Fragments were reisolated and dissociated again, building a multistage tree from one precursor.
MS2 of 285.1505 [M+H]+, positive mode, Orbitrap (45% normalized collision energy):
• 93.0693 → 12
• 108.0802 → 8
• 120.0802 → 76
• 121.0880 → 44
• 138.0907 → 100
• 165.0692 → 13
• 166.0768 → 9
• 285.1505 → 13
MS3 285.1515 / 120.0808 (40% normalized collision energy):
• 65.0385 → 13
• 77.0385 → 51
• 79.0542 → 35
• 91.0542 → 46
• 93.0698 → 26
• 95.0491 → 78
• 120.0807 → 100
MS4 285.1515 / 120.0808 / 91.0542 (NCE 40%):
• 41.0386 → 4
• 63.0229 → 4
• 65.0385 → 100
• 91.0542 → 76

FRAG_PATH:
C16H18FN4+, minus C8H8FN3 gives C8H10N+, minus CH3N gives C7H7+
- Which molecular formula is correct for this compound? C16H17FN4
- Give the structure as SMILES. c1(F)ccc2nc(NCc3ccc(C)c(C)n3)n(C)c2c1
